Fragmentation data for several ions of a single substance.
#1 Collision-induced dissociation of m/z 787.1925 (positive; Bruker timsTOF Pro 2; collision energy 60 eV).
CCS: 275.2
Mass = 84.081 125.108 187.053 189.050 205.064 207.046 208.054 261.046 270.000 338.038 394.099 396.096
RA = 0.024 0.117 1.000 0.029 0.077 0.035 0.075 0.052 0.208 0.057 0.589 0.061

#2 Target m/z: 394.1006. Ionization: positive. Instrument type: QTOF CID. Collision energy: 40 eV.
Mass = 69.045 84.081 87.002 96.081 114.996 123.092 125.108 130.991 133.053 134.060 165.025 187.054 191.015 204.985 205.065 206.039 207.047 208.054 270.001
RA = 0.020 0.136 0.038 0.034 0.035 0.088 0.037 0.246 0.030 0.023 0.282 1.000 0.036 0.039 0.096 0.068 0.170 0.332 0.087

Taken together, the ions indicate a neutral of 393.0926 from 787.1925 as [2M+H]+; 393.0933 from 394.1006 as [M+H]+.
1. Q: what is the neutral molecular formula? C16H19N5O3S2
2. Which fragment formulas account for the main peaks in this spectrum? from the [M+H]+ precursor, 270.001 C9H8N3O3S2+, 208.054 C9H10N3OS+, 187.054 C7H11N2O2S+, 130.991 C3H3N2O2S+, 123.092 C7H11N2+
3. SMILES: COc1cccc(-c2nsc(NS(=O)(=O)c3cn(CC(C)C)cn3)n2)c1
